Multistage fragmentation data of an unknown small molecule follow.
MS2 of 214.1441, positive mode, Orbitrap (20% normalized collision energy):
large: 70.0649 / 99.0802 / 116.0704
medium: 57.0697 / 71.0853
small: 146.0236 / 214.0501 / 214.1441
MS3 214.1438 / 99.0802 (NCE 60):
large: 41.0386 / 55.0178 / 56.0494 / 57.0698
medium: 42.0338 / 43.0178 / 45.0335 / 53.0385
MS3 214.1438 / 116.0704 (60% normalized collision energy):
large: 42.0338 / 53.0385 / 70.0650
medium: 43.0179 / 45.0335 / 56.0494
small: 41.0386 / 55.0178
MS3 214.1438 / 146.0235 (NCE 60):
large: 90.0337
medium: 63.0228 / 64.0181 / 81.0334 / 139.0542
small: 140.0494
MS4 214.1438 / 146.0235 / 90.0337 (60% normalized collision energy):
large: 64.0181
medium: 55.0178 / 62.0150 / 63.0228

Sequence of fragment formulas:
C11H20NO3+, minus C5H9NO2 gives C6H11O+
C11H20NO3+, minus C6H10O gives C5H10NO2+
{"adduct": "[M+H]+", "formula": "C11H19NO3", "smiles": "C1CCC1(NC(=O)CC(C)(C)C)C(=O)O"}
